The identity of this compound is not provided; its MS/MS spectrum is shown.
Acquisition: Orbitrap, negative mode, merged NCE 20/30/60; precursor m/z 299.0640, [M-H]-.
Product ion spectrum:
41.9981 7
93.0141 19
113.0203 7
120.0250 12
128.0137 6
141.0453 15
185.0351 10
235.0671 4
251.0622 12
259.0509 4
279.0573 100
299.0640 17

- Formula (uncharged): C16H10F2N2O2
- Give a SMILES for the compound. O=C(Nc1nc(-c2ccccc2)co1)c1ccc(F)cc1F
